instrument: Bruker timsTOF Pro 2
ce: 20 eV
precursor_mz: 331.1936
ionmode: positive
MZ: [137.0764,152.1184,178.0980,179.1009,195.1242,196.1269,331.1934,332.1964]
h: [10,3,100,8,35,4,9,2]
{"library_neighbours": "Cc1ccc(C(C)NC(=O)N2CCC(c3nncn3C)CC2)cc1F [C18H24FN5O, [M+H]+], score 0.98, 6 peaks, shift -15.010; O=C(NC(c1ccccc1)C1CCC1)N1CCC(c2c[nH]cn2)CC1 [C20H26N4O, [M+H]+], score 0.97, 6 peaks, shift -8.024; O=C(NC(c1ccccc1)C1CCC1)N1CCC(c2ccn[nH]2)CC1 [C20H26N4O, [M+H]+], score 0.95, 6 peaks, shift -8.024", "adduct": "[M+H]+", "formula": "C18H23FN4O", "smiles": "Cc1ccc(C(C)NC(=O)N2CCC(c3c[nH]cn3)CC2)cc1F", "name": "N-[(1R)-1-(3-fluoro-4-methylphenyl)ethyl]-4-(1H-imidazol-4-yl)piperidine-1-carboxamide"}
